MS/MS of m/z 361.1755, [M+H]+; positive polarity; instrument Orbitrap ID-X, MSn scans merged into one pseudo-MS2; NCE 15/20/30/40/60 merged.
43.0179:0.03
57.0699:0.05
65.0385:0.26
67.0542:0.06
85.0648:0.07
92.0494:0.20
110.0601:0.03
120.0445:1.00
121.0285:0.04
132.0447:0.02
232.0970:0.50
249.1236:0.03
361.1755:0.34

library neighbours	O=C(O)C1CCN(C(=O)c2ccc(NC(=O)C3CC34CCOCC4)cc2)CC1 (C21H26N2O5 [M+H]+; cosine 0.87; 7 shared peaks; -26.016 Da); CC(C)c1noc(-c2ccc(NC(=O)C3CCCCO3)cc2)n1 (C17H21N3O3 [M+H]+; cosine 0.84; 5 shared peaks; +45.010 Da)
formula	C19H24N2O5
fragments	232.0970 C13H14NO3+; 120.0445 C7H6NO+; 92.0494 C6H6N+; 85.0648 C5H9O+; 65.0385 C5H5+
diagnostic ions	57.0699 = butyl cation
rdbe	9
groups	carboxylic acid; amide; benzene ring; piperidine
smiles	c1cc(NC(=O)C2CCCOC2)ccc1C(=O)N1CCC(C(=O)O)CC1
